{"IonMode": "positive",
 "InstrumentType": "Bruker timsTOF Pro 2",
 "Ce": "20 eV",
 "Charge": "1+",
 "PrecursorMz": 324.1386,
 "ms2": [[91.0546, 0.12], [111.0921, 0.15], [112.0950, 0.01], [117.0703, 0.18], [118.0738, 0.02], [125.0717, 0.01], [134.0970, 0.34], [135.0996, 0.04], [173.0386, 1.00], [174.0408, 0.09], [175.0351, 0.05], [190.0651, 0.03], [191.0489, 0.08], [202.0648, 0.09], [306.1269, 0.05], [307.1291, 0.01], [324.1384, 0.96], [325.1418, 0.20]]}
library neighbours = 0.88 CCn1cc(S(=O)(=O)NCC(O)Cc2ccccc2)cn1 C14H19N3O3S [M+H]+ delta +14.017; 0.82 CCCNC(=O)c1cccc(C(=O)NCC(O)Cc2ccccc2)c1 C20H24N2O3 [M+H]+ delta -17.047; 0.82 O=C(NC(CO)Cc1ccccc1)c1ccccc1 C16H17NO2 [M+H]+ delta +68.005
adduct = [M+H]+
candidate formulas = C15H21N3O3S (+3.0 ppm), C7H17F4N7O3 (-4.9 ppm), C20H21NOS (-9.5 ppm), C15H18FN3O4 (+9.9 ppm); 42 CHNOPSFCl formulas within 10 ppm
formula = C15H21N3O3S
diagnostic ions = 91.0546 = benzyl/tropylium
smiles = Cc1nn(C)c(C)c1S(=O)(=O)NCC(O)Cc1ccccc1
name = N-(2-hydroxy-3-phenylpropyl)-1,3,5-trimethyl-1H-pyrazole-4-sulfonamide
